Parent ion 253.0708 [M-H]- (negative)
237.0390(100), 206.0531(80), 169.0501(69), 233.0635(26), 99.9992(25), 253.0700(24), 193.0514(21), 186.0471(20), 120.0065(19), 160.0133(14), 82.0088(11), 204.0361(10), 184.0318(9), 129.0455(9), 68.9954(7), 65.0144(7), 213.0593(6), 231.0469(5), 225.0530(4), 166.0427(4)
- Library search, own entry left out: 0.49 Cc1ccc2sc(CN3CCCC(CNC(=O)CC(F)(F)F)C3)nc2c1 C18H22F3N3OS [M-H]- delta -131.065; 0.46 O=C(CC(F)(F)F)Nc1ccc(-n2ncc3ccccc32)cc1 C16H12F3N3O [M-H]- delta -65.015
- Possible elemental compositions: C7H15ClN4O4 (-0.4 ppm), C11H9F3N4 (+0.6 ppm), C13H10N4O2 (-9.0 ppm); 19 CHNOPSFCl formulas within 10 ppm
- Which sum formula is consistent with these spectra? C11H9F3N4
- MS2 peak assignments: 237.0390 C10H4F3N4-, 233.0635 C11H7F2N4-, 206.0531 C10H6F2N3-, 204.0361 C10H4F2N3-, 193.0514 C11H5N4-, 186.0471 C10H5FN3-, 169.0501 C9H5N4-, 160.0133 C5HF3N3-
- Enter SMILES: CNc1cc(C(F)(F)F)nc(-c2ccncc2)n1
- Molecule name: N-methyl-2-(pyridin-4-yl)-6-(trifluoromethyl)pyrimidin-4-amine
- MS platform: Bruker timsTOF Pro 2
- Which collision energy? 40 eV
- CCS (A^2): 176.8
